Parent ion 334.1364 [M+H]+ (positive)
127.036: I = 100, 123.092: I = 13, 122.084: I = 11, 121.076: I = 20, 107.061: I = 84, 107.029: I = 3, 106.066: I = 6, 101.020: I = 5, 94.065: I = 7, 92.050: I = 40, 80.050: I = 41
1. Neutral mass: 333.1289
2. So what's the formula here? C17H17F2N3O2
3. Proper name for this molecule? 2-(2,6-difluorophenyl)-N-({methyl[(pyridin-4-yl)methyl]carbamoyl}methyl)acetamide
4. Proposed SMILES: CN(Cc1ccncc1)C(=O)CNC(=O)Cc1c(F)cccc1F
5. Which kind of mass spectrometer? Bruker timsTOF Pro 2
6. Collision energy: 60 eV
7. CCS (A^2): 170.2
